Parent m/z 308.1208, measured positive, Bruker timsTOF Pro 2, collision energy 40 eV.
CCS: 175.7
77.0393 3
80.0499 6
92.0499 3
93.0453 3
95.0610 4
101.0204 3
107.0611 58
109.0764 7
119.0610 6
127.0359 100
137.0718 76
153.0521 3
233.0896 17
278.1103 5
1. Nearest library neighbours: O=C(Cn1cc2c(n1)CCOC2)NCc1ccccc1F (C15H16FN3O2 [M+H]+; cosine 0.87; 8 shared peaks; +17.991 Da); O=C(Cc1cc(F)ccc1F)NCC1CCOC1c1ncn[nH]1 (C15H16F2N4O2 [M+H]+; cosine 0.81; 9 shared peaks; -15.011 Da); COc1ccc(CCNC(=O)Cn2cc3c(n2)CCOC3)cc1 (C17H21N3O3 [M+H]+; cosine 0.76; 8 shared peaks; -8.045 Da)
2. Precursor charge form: [M+H]+
3. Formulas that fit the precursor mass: C15H15F2N3O2 (+0.9 ppm), C18H14FN3O (+4.7 ppm), C8H20F3N5S2 (+7.5 ppm); 38 CHNOPSFCl formulas within 10 ppm
4. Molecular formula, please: C15H15F2N3O2
5. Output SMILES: O=C(Cn1cc2c(n1)CCOC2)NCc1cc(F)cc(F)c1
